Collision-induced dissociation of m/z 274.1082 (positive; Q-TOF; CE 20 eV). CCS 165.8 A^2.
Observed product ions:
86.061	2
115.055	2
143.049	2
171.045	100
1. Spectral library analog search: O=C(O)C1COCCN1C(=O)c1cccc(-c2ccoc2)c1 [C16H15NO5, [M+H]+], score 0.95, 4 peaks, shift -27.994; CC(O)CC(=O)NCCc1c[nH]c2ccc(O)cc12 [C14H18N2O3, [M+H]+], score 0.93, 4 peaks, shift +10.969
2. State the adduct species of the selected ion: [M+H]+
3. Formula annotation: C15H15NO4
4. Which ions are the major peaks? 171.045 C11H7O2+
5. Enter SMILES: O=C(O)CCCNC(=O)c1cccc(-c2ccoc2)c1
